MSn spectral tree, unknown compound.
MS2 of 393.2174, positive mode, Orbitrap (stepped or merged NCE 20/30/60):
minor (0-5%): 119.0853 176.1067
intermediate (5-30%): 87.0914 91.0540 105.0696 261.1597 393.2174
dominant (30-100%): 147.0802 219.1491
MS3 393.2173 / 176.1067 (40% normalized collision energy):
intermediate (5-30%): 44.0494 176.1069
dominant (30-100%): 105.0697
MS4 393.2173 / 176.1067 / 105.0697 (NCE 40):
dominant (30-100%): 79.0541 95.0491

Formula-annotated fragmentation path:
C24H29N2O3+, minus C13H15NO2 gives C11H14NO+, minus C3H5NO gives C8H9+
Q: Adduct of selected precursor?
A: [M+H]+
Q: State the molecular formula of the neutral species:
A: C24H28N2O3
Q: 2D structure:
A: c12c(cccc1OC)CCC2C(=O)N1CCN(C(=O)Cc2ccccc2C)CC1
